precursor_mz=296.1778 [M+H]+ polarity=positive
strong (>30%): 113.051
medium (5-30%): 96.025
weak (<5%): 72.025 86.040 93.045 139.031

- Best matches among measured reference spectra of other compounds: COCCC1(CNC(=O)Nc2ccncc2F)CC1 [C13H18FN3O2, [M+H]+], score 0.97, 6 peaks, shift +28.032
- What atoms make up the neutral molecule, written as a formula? C15H22FN3O2
- Assigned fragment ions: 139.031 C6H4FN2O+; 113.051 C5H6FN2+; 96.025 C5H3FN+; 93.045 C5H5N2+
- Loss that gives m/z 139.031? C9H19NO
- SMILES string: CC(C)(C)C1OCCC1CNC(=O)Nc1ccncc1F
- MS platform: Bruker timsTOF Pro 2
- CE: 60 eV
- CCS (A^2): 178.1
